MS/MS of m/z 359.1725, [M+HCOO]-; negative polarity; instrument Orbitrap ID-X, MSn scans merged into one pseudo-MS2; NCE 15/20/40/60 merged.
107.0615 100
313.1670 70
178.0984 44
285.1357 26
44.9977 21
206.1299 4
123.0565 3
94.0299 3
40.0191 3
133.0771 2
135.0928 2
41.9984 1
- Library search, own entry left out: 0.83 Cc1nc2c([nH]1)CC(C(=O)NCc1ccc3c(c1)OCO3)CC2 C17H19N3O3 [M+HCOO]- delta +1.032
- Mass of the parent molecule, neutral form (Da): 314.1743
- Formulas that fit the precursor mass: C17H22N4O2 (+0.1 ppm), C9H26N6O4S (+2.1 ppm), C12H22F4N4O (+4.2 ppm), C10H19FN10O (+5.0 ppm); 15 CHNOPSFCl formulas within 5 ppm
- Top-ranked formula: C17H22N4O2
- Structure, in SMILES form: CCOc1ncccc1CNC(=O)C1CCc2nc(C)[nH]c2C1
